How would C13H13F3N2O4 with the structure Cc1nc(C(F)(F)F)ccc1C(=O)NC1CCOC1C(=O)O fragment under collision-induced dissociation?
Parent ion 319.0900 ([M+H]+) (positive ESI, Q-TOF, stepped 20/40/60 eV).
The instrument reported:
(319.0908) 100,
(188.0323) 61,
(160.0371) 36,
(140.0310) 24,
(168.0258) 15,
(273.0853) 8,
(113.0203) 4,
(291.0957) 4
